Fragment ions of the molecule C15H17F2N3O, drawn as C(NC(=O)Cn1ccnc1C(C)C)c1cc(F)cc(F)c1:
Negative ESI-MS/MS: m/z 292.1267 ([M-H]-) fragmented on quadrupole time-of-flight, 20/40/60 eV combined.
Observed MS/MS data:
M/Z        abundance
93.015     47
94.054     74
109.078    633
113.021    86
138.016    21
140.031    123
168.026    287
292.127    1000
Ion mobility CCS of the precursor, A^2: 169.5
